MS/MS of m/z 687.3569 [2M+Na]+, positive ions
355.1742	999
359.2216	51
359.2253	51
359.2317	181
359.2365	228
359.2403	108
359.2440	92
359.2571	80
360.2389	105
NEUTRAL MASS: 332.1824
FORMULA: C15H23F3N4O
INSTRUMENT: Bruker timsTOF Pro 2
COLLISION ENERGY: 20 eV
CCS: 264.4
